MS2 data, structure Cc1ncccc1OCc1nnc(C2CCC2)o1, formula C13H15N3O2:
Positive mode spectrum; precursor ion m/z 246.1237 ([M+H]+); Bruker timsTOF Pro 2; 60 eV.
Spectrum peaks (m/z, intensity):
Ion m/z	Rel. Int.	assignment
122.061	7.5	C7H8NO+
110.060	87.8	C6H8NO+
109.053	24.7	C6H7NO+
94.066	3.5	C6H8N+
94.029	5.6	C5H4NO+
92.050	4.8	C6H6N+
82.065	8.9	C5H8N+
80.050	100.0	C5H6N+
CCS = 162.4
